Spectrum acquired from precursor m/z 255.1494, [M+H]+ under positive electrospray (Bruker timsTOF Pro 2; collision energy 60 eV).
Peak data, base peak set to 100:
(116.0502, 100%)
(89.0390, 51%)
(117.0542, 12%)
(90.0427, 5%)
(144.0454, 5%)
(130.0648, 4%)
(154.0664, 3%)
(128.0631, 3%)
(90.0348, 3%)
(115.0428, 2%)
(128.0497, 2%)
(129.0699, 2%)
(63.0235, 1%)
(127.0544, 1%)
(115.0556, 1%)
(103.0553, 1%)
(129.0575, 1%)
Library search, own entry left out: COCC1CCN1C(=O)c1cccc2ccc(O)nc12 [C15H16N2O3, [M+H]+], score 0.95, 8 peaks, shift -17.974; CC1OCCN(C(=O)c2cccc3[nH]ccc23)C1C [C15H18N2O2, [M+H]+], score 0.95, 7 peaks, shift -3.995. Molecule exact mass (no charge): 254.1419. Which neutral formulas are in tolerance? C16H18N2O (+0.8 ppm), C14H23O2P (-5.7 ppm), C9H15FN8 (+6.9 ppm); 12 CHNOPSFCl formulas within 10 ppm. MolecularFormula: C16H18N2O. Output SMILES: O=C(c1cccc2cc[nH]c12)N(CC1CC1)C1CC1. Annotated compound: N-cyclopropyl-N-(cyclopropylmethyl)-1H-indole-7-carboxamide.
